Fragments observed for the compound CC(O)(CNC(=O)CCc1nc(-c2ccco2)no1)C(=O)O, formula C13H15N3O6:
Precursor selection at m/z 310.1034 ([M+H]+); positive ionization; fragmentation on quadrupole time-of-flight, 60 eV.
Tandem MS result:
m/z 145.041, Int. 11 "C8H5N2O+" / m/z 139.060, Int. 20 / m/z 138.055, Int. 32 "C7H8NO2+" / m/z 128.070, Int. 53 "C6H10NO2+" / m/z 120.045, Int. 100 "C7H6NO+" / m/z 117.042, Int. 14 "C4H7NO3+" / m/z 110.061, Int. 28 "C6H8NO+" / m/z 107.063, Int. 18 "C6H7N2+" / m/z 107.026, Int. 12 "C5H3N2O+" / m/z 96.044, Int. 65 "C5H6NO+" / m/z 94.029, Int. 19 "C5H4NO+" / m/z 93.044, Int. 12 / m/z 84.046, Int. 58 "C4H6NO+" / m/z 83.012, Int. 11 "C4H3O2+" / m/z 82.066, Int. 21 "C5H8N+" / m/z 82.030, Int. 93 "C4H4NO+" / m/z 80.051, Int. 16 "C5H6N+" / m/z 74.061, Int. 50 "C3H8NO+"
